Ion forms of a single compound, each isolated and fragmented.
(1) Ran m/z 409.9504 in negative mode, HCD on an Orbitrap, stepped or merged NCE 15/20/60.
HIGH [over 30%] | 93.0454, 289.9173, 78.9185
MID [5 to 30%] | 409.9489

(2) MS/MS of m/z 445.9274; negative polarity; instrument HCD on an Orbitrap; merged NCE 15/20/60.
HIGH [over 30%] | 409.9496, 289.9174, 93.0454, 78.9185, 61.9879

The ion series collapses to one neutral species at 410.9577 from 409.9504 as [M-H]-, 410.9580 from 445.9274 as [M+Cl]-.
Empirical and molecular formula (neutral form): C15H15Br2N3O. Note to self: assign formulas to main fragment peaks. from the [M+Cl]- precursor, 409.9496 C15H14Br2N3O-, 289.9174 C9H10Br2N-, 93.0454 C5H5N2-, 78.9185 Br-. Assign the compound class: Benzenoids / Benzene and substituted derivatives. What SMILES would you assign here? Brc1cc(C(C)C)cc(Br)c1NC(=O)Nc1cccnc1.
